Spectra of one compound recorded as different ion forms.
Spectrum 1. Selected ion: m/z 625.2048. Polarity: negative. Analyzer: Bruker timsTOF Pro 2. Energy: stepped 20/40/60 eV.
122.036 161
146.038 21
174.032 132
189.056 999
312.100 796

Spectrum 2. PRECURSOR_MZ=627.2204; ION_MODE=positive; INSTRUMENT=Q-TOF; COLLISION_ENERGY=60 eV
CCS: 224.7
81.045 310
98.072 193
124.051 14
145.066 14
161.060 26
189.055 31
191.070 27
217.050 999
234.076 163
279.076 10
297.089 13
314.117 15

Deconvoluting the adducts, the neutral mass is 313.1060 from 625.2048 as [2M-H]-, 313.1066 from 627.2204 as [2M+H]+.
1. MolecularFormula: C16H15N3O4
2. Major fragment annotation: from the [2M+H]+ precursor, 234.076 C12H12NO4+; 217.050 C12H9O4+; 189.055 C11H9O3+; 98.072 C4H8N3+; 81.045 C4H5N2+
3. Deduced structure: c12cc(OC)ccc1c(CC(=O)NCc1cc[nH]n1)cc(=O)o2
4. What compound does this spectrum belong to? 2-(7-methoxy-2-oxo-2H-chromen-4-yl)-N-[(1H-pyrazol-3-yl)methyl]acetamide
